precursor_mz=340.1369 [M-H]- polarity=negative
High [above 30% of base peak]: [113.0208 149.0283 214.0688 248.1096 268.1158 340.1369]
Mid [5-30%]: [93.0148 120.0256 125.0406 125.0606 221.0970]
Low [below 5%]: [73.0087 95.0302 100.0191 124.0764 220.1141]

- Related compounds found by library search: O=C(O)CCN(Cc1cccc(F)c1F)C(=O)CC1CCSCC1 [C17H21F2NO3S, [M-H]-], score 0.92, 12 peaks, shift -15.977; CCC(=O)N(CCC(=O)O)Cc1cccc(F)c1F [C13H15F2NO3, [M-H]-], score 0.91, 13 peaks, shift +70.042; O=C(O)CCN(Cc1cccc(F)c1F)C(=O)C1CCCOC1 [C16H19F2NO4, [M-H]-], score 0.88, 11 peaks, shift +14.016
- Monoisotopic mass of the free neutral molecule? 341.1439
- Possible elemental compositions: C17H21F2NO4 (+0.9 ppm), C10H21F2N7O2S (-1.1 ppm), C14H22F3NO5 (-2.4 ppm); 48 CHNOPSFCl formulas within 10 ppm
- Anyone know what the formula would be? C17H21F2NO4
- MS2 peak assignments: 268.1158 C14H16F2NO2-, 214.0688 C10H10F2NO2-, 113.0208 C6H3F2-
- Groups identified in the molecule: carboxylic acid; amide; benzene ring; aryl fluoride
- Compound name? 3-{N-[(2,3-difluorophenyl)methyl]-2-(oxan-4-yl)acetamido}propanoic acid
- Structure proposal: O=C(O)CCN(Cc1cccc(F)c1F)C(=O)CC1CCOCC1
- MS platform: Bruker timsTOF Pro 2
- Energy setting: stepped 20/40/60 eV
- CCS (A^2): 179.1
